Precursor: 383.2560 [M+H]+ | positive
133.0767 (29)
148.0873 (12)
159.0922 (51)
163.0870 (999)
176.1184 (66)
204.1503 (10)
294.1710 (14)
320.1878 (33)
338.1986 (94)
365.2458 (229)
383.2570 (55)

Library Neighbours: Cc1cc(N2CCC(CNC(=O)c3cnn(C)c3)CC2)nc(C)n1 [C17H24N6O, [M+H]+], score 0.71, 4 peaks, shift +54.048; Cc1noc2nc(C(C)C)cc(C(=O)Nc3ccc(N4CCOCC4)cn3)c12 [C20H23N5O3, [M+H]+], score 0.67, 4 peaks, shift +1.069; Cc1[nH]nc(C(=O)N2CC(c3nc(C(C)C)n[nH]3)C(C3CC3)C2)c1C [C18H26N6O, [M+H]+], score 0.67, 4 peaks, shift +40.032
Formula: C21H30N6O
Precursor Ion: C21H31N6O+
Neutral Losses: H2O (water) to 365.2458; C2H7N (dimethylamine or ethylamine) to 338.1986
Groups: amide; tertiary amine; pyridine; piperidine; pyrazole
Smiles: CC1CCCc2cc(C(=O)Nc3ccc(N4CCC(N(C)C)CC4)cn3)nn21
Instrument: Bruker timsTOF Pro 2
Collision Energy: 40 eV
Ccs: 206.8
